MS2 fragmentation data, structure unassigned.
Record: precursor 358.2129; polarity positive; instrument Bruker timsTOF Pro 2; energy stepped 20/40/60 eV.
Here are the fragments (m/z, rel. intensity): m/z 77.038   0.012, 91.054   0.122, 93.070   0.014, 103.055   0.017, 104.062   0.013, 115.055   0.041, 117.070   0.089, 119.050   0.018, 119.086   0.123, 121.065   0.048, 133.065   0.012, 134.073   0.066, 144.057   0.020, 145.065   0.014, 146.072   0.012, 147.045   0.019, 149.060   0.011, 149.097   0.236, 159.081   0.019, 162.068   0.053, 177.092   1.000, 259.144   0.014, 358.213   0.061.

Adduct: [M+H]+
Fragments: 177.092 C11H13O2+; 162.068 C8H8N3O+; 149.097 C10H13O+; 134.073 C7H8N3+; 121.065 C8H9O+; 119.086 C9H11+; 117.070 C9H9+; 91.054 C7H7+
Diagnostic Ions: 91.054 = benzyl/tropylium
Formula: C20H27N3O3
Rdbe: 9
Groups: methoxy, secondary amine, benzene ring, pyrazole
Smiles: COc1cc(CNC2CCCOC2c2cnn(C)c2)c2c(c1)CC(C)O2
